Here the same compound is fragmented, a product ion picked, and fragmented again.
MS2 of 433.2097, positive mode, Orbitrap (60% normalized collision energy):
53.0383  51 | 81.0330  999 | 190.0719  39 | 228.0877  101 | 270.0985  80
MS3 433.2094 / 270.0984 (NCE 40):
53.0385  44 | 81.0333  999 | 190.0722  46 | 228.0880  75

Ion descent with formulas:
C22H25N8O2+, minus C9H13N3 gives C13H12N5O2+
- Which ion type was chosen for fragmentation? [M+H]+
- Formula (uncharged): C22H24N8O2
- Connectivity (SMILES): O=C(CCc1nnc2ccc(NCc3ccco3)nn12)N1CCN(c2ccccn2)CC1
